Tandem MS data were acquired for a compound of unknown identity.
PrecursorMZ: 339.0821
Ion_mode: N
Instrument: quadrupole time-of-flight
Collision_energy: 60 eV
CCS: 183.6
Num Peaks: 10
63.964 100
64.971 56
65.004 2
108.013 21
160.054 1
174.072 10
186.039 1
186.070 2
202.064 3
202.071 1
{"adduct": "[M-H]-", "formula": "C15H17FN2O4S", "smiles": "Cc1cc(NC(=O)c2cc(S(=O)(=O)N(C)C)oc2C)ccc1F", "name": "5-(dimethylsulfamoyl)-N-(4-fluoro-3-methylphenyl)-2-methylfuran-3-carboxamide"}
